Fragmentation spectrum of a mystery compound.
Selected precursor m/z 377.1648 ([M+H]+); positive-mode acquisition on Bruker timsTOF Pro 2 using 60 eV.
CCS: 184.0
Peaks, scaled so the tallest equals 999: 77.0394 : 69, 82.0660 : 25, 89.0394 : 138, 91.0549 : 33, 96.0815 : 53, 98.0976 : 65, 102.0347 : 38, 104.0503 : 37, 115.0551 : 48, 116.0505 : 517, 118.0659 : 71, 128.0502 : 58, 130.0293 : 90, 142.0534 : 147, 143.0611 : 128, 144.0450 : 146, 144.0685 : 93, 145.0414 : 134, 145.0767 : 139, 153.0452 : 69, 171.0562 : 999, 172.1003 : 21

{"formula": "C18H24N4O3S", "smiles": "CCS(=O)(=O)N1CCC(CNC(=O)c2ccnn2-c2ccccc2)CC1", "name": "N-{[1-(ethanesulfonyl)piperidin-4-yl]methyl}-1-phenyl-1H-pyrazole-5-carboxamide"}
